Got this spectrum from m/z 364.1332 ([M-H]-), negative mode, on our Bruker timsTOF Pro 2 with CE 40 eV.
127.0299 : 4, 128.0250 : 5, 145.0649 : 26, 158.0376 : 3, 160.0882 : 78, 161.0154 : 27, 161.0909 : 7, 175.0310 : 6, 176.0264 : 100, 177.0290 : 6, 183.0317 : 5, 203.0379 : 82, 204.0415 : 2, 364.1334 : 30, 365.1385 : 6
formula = C18H16FN7O
precursor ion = C18H15FN7O-
fragments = 203.0379 C9H4FN4O-, 183.0317 C9H3N4O-, 160.0882 C9H10N3-
smiles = Cc1cc(C(=O)Nc2ccc(-n3cncn3)c(F)c2)c2c(C)nn(C)c2n1
name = N-[3-fluoro-4-(1H-1,2,4-triazol-1-yl)phenyl]-1,3,6-trimethyl-1H-pyrazolo[3,4-b]pyridine-4-carboxamide
